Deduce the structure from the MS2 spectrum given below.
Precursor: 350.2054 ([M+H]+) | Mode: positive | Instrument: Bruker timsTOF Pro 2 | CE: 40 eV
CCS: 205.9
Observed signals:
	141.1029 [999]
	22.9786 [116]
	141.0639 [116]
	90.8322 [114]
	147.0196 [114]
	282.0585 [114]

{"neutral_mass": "349.1977", "precursor_ion": "C16H27F3N3O2+", "fragments": "141.1029 C7H13N2O+", "formula": "C16H26F3N3O2", "rdbe": "4", "groups": "amide; secondary amine; piperidine; trifluoromethyl", "smiles": "CC(=O)NC1CCC(NC2CCC(C(F)(F)F)N(C(C)=O)C2)CC1"}
